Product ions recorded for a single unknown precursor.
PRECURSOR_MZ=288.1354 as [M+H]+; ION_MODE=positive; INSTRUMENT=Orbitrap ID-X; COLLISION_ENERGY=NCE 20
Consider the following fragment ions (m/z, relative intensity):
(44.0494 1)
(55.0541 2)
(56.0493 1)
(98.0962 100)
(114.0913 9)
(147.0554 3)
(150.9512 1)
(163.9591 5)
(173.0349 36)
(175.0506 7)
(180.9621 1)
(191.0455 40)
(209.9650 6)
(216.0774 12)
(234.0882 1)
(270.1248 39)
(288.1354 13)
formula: C15H17N3O3
groups: amide, alcohol, pyridine, pyrimidine
smiles: O=C(c1cnc2ccccn2c1=O)N(CCO)C1CCC1
